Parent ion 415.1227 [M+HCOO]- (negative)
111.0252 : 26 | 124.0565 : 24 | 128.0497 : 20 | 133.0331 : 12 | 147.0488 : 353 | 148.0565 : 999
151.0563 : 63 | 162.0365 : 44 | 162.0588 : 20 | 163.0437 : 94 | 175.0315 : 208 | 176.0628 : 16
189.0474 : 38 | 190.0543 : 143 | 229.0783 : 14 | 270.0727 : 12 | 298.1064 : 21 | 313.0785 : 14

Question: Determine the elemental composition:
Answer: C19H16F2N4O2
Question: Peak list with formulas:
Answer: 189.0474 C10H6FN2O-; 175.0315 C9H4FN2O-; 162.0365 C9H5FNO-; 151.0563 C9H8FO-; 148.0565 C9H7FN-
Question: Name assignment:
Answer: 1-(4-fluoro-2-methylphenyl)-N-(6-fluoro-3,4-dihydro-2H-1-benzopyran-4-yl)-1H-1,2,3-triazole-4-carboxamide
Question: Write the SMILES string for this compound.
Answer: c1(-n2cc(C(=O)NC3CCOc4ccc(F)cc43)nn2)ccc(F)cc1C
Question: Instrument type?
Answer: Bruker timsTOF Pro 2
Question: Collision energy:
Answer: 40 eV
Question: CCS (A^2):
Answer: 196.8
